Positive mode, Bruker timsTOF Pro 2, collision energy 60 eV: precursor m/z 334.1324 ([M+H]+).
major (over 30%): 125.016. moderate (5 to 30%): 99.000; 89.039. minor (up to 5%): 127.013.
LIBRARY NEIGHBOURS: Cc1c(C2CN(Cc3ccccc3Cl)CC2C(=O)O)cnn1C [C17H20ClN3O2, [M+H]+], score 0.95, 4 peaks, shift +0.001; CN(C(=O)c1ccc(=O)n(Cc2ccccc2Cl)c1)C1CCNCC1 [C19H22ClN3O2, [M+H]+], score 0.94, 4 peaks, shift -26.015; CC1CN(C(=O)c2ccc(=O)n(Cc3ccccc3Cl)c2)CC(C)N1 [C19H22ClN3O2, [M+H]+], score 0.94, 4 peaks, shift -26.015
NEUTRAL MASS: 333.1244
FORMULA: C17H20ClN3O2
FRAGMENTS: 125.016 C7H6Cl+; 89.039 C7H5+
RDBE: 9
SMILES: Cn1cc(C2CCN(C(=O)COCc3ccccc3Cl)C2)cn1
